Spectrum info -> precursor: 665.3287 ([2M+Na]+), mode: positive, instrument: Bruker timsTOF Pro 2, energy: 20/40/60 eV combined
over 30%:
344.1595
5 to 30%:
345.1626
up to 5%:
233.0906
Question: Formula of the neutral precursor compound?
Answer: C16H23N3O4
Question: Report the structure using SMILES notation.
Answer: O=C(O)CC1CCCN1C(=O)CCc1nc(C2CCCC2)no1
